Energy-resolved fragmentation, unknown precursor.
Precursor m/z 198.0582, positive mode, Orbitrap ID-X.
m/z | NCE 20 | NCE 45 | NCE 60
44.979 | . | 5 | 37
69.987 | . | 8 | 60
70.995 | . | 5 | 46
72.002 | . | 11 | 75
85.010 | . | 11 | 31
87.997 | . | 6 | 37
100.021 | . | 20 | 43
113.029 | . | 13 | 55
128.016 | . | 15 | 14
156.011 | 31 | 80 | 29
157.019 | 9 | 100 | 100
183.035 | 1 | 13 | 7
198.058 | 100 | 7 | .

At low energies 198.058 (C9H12NO2S+) dominates the spectrum; 157.019 (C6H7NO2S+) does so at high energies.
1. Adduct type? [M+H]+
2. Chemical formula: C9H11NO2S
3. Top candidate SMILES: Cc1nc(CC2CC2)sc1C(=O)O
4. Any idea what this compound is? 2-(cyclopropylmethyl)-4-methyl-1,3-thiazole-5-carboxylic acid
